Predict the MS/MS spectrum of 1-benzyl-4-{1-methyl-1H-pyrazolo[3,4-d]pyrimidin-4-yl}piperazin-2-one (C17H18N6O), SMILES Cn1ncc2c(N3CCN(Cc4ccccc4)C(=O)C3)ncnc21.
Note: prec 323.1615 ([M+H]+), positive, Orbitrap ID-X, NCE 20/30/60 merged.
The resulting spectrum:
TALL	91.0538 [C7H7+],323.1616 [C17H19N6O+]
MEDIUM	55.0176 [C3H3O+],59.0489,134.0961 [C9H12N+],148.0390,156.1016,162.0770 [C7H8N5+],176.0928 [C8H10N5+],190.0722 [C8H8N5O+],215.0866,291.1340 [C16H15N6+]
SHORT	65.0383,95.0489,187.0978,190.1093 [C9H12N5+]
